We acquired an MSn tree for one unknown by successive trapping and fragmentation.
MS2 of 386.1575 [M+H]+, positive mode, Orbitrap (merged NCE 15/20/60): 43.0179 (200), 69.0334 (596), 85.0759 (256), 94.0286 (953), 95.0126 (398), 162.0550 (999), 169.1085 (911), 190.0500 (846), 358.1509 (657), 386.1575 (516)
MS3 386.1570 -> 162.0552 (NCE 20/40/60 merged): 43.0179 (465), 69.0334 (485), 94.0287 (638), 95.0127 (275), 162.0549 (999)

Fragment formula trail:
C17H20N7O4+ -(C8H12N6O2)-> C9H8NO2+
Molecular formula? C17H19N7O4. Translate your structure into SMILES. Cc1oc(-c2ccco2)nc1CC(=O)N1CCN(C(=O)Cn2cnnn2)CC1.
